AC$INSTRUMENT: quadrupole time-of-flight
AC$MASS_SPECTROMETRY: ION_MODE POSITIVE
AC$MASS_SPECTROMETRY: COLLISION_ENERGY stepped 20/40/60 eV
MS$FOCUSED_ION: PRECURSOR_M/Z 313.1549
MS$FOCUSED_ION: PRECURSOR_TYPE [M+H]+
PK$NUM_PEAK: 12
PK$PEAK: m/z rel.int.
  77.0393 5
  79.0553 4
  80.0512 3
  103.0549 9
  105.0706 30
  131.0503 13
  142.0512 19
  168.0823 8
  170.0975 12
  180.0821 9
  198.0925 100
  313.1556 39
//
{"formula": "C18H20N2O3", "smiles": "O=C(O)C1CCN(C(=O)c2cccn2CCc2ccccc2)C1"}
